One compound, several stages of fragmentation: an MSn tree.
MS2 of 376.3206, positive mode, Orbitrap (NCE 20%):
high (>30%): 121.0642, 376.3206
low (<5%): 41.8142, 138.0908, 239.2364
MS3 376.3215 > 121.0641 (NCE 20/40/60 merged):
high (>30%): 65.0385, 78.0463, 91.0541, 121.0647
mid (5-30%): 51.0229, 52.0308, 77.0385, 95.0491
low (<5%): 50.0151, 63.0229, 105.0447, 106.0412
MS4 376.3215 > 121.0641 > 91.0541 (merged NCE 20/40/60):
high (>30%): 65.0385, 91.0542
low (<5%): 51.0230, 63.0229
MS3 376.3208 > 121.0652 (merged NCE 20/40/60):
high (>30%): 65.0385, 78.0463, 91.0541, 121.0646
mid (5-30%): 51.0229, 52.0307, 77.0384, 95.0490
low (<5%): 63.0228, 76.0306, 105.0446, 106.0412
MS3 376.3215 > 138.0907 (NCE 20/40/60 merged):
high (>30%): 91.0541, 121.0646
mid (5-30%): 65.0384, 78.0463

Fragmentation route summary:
C24H42NO2+ -(C16H33NO)-> C8H9O+ -(CH2O)-> C7H7+
C24H42NO2+ -(C16H30O)-> C8H12NO+
Adduct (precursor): [M+H]+
Anyone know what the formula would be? C24H41NO2
Elucidated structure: CCCCCCCCCCCCCCCC(=O)NCc1cccc(OC)c1
What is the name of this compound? N-(3-Methoxybenzyl)palmitamide
Source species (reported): Lepidium meyenii
